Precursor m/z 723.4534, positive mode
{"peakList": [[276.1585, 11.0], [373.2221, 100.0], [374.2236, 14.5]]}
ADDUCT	[2M+Na]+
FORMULA	C18H30N4O3
FRAGMENTS	373.2221 C18H30N4NaO3+
SMILES	CC1CCC(OCC(=O)N2CCCC(O)(Cc3nncn3C)C2)CC1
INSTRUMENT	Bruker timsTOF Pro 2
COLLISION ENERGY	20/40/60 eV combined
CCS	264.9
